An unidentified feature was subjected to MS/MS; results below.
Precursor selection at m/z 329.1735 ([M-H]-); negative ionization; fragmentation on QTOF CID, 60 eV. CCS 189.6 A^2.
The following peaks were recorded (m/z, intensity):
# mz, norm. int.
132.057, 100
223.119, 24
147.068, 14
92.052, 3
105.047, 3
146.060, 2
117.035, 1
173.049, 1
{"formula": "C16H22N6O2", "smiles": "Cc1ccn2c(NC(=O)C3CCN(C(=O)N(C)C)CC3)nnc2c1"}
